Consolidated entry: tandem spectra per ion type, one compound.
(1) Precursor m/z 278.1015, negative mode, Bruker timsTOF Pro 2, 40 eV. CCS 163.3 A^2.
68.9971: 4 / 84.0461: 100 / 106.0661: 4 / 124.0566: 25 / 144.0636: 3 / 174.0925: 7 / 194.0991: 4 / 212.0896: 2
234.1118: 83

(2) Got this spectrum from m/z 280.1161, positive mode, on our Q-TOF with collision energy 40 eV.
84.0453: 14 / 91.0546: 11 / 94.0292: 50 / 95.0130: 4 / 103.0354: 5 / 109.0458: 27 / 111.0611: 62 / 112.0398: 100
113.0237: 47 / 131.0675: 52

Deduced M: 279.1088 from 278.1015 as [M-H]-; 279.1088 from 280.1161 as [M+H]+.
1. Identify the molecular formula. C12H16F3NO3
2. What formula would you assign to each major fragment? from the [M+H]+ precursor, 131.0675 C7H9F2+, 113.0237 C5H5O3+, 112.0398 C5H6NO2+, 94.0292 C5H4NO+, 84.0453 C4H6NO+
3. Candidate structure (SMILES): O=C(O)C1CC1C(=O)NC1CCCC(C(F)(F)F)C1
